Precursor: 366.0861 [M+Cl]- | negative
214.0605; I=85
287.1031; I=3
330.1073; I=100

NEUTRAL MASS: 331.1168
CANDIDATE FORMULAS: C16H17N3O5 (-0.4 ppm), C13H18FN3O6 (-3.8 ppm), C16H20ClF2NO2 (+4.9 ppm); 26 CHNOPSFCl formulas within 5 ppm
FORMULA: C16H17N3O5
FRAGMENTS: 287.1031 C15H15N2O4-
SMILES: O=C(Nc1ccn(C2CC(O)C(CO)O2)c(=O)n1)c1ccccc1
NAME: N4-Benzoyl-2'-deoxycytidine
INSTRUMENT: Orbitrap ID-X
COLLISION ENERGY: 15% (normalized)
